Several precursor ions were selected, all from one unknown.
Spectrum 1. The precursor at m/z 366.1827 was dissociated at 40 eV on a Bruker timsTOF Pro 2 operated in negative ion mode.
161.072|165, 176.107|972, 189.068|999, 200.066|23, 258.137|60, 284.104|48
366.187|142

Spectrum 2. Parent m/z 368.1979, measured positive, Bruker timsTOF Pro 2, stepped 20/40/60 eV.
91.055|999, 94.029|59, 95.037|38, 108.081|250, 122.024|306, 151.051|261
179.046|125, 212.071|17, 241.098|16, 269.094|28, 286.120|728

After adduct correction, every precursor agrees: 367.1900 from 366.1827 as [M-H]-, 367.1906 from 368.1979 as [M+H]+.
1. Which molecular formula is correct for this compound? C21H25N3O3
2. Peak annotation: from the [M+H]+ precursor, 286.120 C15H16N3O3+; 151.051 C7H7N2O2+; 122.024 C6H4NO2+; 108.081 C7H10N+; 91.055 C7H7+
3. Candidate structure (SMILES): c1ccc(CNC(=O)CNC(=O)c2ccnc(OC3CCCCC3)c2)cc1
